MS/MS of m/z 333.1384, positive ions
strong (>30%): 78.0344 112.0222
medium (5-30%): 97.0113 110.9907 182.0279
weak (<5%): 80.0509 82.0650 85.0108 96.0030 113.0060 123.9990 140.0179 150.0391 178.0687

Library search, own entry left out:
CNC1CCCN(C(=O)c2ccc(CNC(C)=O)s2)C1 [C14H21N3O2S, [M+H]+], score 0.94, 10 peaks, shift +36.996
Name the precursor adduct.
[M+H]+
Formulas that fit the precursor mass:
C16H20N4O2S (+1.3 ppm), C11H15F3N8O (-2.9 ppm), C18H18F2N2O2 (-7.6 ppm); 64 CHNOPSFCl formulas within 10 ppm
Best-fit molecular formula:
C16H20N4O2S
Which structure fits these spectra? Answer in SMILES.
CC(=O)NCc1ccc(C(=O)N2CCCC(n3cccn3)C2)s1
Which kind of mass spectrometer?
Bruker timsTOF Pro 2
Collision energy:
60 eV
Collision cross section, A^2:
179.0
